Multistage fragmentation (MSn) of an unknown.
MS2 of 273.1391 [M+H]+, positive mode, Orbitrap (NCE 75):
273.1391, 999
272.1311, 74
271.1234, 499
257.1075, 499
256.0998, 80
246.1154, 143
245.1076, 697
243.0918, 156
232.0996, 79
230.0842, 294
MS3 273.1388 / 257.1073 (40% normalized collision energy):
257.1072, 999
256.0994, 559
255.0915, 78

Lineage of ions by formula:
C19H17N2+, minus CH4 gives C18H13N2+
FORMULA	C19H16N2
CLASS	Organoheterocyclic compounds > Indoles and derivatives
SMILES	c1ccc2c3ccn4cc5c(cc4c-3nc2c1)CCCC5
NAME	Sempervirene
REPORTED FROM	Gelsemium sempervirens, Gelsemium elegans
